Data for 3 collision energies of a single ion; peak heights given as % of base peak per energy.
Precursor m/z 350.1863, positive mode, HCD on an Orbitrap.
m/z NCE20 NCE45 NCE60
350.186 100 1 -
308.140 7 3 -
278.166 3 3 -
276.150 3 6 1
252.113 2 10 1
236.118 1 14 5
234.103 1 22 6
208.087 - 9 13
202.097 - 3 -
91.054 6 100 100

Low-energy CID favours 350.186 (C21H24N3O2+), whereas high-energy CID favours 91.054 (C7H7+).
In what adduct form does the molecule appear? [M+H]+
Major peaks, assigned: 252.113 C15H14N3O+, 236.118 C15H14N3+, 234.103 C15H12N3+, 208.087 C13H10N3+, 91.054 C7H7+
Neutral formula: C21H23N3O2
Molecular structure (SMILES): CCOC(=O)c1nc(N(Cc2ccccc2)C(C)C)c2ccccc2n1
